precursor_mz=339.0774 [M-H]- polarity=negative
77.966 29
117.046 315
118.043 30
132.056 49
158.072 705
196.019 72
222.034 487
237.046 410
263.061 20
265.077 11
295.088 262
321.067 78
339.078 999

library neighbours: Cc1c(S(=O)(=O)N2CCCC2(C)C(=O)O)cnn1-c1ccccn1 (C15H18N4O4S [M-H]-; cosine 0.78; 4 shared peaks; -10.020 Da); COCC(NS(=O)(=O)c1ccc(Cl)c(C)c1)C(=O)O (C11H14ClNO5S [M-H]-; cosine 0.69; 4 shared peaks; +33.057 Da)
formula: C13H16N4O5S
rdbe: 8
groups: carboxylic acid; alcohol; sulfonamide; pyridine; pyrazole
smiles: Cc1c(S(=O)(=O)NC(CCO)C(=O)O)cnn1-c1ccccn1
instrument: Bruker timsTOF Pro 2
collision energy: stepped 20/40/60 eV
ccs: 178.9
